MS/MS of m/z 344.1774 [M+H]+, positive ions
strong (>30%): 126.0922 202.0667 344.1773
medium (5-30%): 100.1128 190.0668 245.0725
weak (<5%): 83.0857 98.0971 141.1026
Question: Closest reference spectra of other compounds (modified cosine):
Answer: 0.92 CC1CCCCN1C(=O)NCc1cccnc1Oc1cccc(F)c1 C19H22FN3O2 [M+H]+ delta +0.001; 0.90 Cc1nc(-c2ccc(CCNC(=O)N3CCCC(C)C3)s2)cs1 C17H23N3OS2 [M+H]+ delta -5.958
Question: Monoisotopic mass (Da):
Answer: 343.1696
Question: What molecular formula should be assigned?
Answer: C19H22FN3O2
Question: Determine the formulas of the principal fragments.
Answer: 245.0725 C13H10FN2O2+; 202.0667 C12H9FNO+; 190.0668 C11H9FNO+; 126.0922 C7H12NO+; 100.1128 C6H14N+
Question: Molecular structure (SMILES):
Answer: CC1CCN(C(=O)NCc2cccnc2Oc2cccc(F)c2)CC1
Question: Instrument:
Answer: Bruker timsTOF Pro 2
Question: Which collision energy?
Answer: 20 eV
Question: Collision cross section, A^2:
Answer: 185.9
